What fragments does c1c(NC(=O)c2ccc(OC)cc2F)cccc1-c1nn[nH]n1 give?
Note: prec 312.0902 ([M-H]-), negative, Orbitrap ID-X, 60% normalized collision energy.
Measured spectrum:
240.046 / 3, 221.048 / 20, 220.040 / 100, 212.051 / 4 "C13H7FNO-", 193.053 / 17, 192.045 / 70 "C13H6NO-", 164.050 / 9, 136.020 / 42 "C7H3FNO-", 111.025 / 10 "C6H4FO-", 105.034 / 6 "C7H5O-", 103.043 / 3, 41.998 / 29 "CNO-"
